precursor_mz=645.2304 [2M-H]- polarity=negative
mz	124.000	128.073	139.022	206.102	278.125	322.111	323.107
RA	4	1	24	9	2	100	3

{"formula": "C16H21NO4S", "fragments": "322.111 C16H20NO4S-; 206.102 C12H16NS-; 139.022 C7H7OS-", "smiles": "CSc1ccc(OC(C)C(=O)N2CCCC(C(=O)O)C2)cc1", "instrument": "Bruker timsTOF Pro 2", "collision_energy": "40 eV", "ccs": "241.9"}
